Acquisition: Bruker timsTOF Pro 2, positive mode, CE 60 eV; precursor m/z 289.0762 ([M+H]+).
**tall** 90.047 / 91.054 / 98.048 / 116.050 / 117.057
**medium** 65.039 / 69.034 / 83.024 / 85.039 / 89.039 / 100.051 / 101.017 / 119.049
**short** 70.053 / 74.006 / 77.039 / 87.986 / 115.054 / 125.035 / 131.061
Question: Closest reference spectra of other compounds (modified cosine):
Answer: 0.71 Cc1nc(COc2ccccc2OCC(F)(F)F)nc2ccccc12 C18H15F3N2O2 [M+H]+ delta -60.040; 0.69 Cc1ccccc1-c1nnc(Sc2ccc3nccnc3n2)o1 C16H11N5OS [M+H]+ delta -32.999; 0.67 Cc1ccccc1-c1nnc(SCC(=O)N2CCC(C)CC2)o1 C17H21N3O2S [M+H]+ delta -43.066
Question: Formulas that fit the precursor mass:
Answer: C11H19Cl2FO3 (-2.1 ppm), C13H12N4O2S (+2.9 ppm), C9H17FO7S (+3.5 ppm), C15H10F2N2O2 (-7.3 ppm), C8H12F4N4OS (+7.4 ppm); 50 CHNOPSFCl formulas within 10 ppm
Question: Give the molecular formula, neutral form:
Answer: C13H12N4O2S
Question: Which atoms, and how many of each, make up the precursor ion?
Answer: C13H13N4O2S+
Question: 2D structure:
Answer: Cc1nnc(CSc2nnc(-c3ccccc3C)o2)o1
Question: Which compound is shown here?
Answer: 2-{[(5-methyl-1,3,4-oxadiazol-2-yl)methyl]sulfanyl}-5-(2-methylphenyl)-1,3,4-oxadiazole
